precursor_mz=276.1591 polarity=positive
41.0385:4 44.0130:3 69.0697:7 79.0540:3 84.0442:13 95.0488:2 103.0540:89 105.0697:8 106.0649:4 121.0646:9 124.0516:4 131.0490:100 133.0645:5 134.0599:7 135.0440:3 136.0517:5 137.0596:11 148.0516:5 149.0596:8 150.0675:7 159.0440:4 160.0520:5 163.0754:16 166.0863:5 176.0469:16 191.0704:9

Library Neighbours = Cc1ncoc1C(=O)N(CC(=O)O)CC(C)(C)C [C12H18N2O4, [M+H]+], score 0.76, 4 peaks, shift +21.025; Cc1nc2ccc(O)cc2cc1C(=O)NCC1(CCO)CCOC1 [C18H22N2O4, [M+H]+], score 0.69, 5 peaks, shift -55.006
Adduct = [M+H]+
Formula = C16H21NO3
Precursor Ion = C16H22NO3+
Fragments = 163.0754 C10H11O2+; 131.0490 C9H7O+; 103.0540 C8H7+
Rdbe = 7
Class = Phenylpyrrolidines
Smiles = COc1ccc(C2CNC(=O)C2)cc1OC1CCCC1
Name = Rolipram
Instrument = Orbitrap ID-X
Collision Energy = 60% (normalized)
